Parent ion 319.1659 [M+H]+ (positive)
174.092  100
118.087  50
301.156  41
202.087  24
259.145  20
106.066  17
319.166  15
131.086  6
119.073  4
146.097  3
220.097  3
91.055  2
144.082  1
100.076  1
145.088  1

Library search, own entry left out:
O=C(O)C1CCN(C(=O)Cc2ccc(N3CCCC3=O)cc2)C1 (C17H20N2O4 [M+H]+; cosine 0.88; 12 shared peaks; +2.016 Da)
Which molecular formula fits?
C17H22N2O4
Parent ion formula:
C17H23N2O4+
Which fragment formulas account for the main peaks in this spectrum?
301.156 C17H21N2O3+, 259.145 C15H19N2O2+, 202.087 C12H12NO2+, 174.092 C11H12NO+, 118.087 C5H12NO2+
Write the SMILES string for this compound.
CCN(CCC(=O)O)C(=O)Cc1ccc(N2CCCC2=O)cc1
Chemical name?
3-{N-ethyl-2-[4-(2-oxopyrrolidin-1-yl)phenyl]acetamido}propanoic acid
MS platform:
Bruker timsTOF Pro 2
Collision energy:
stepped 20/40/60 eV
CCS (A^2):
166.1
